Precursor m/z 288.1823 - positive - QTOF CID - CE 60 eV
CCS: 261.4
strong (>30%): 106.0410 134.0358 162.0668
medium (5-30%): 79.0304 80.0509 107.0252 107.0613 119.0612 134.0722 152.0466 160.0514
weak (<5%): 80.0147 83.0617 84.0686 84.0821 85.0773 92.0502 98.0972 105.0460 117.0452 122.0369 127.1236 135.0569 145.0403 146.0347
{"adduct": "[M+H]+", "neutral_mass": "287.1746", "precursor_ion": "C15H22N5O+", "fragments": "162.0668 C8H8N3O+; 134.0722 C7H8N3+; 134.0358 C6H4N3O+; 107.0613 C6H7N2+; 107.0252 C5H3N2O+; 106.0410 C5H4N3+; 80.0509 C5H6N+; 79.0304 C4H3N2+", "formula": "C15H21N5O", "rdbe": "8", "groups": "tertiary amine; urea; piperazine; pyrimidine", "smiles": "O=C(Nc1cnc(C2CC2)nc1)N1CCN(C2CC2)CC1"}
